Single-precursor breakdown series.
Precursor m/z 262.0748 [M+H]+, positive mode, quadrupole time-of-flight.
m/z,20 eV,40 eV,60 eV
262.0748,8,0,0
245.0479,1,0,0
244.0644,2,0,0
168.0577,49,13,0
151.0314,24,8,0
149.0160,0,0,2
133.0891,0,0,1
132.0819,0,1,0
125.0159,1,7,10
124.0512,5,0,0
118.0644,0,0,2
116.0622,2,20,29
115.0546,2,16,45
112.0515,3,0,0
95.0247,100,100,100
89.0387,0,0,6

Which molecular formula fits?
C13H12ClN3O
Molecular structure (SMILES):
O=C(NC1CC1c1cccc(Cl)c1)c1cc[nH]n1
Which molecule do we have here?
N-[(1R,2S)-2-(3-chlorophenyl)cyclopropyl]-1H-pyrazole-3-carboxamide
